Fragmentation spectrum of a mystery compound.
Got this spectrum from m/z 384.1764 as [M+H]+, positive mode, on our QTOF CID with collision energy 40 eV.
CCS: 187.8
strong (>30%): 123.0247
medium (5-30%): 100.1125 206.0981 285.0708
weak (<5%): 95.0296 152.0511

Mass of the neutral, [M+H]+ basis: 384.1764 - 1.0073 = 383.1691 Da
Mass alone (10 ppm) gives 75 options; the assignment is C18H26FN3O3S, error +3.2 ppm, RDBE 7.
Peak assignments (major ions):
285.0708 C12H14FN2O3S+, loss of C6H13N
206.0981 C12H13FNO+, loss of C6H14N2O2S
123.0247 C7H4FO+, loss of C11H23N3O2S
100.1125 C6H14N+, loss of C12H13FN2O3S
Explained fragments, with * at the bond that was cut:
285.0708 *S(=O)(=O)NC1CCN(C(=O)c2ccccc2F)CC1
206.0981 *C1CCN(C(=O)c2ccccc2F)CC1
123.0247 *C(=O)c1ccccc1F
100.1125 *N1CCCCCC1
The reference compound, c1(C(=O)N2CCC(NS(=O)(=O)N3CCCCCC3)CC2)ccccc1F, has the formula C18H26FN3O3S.
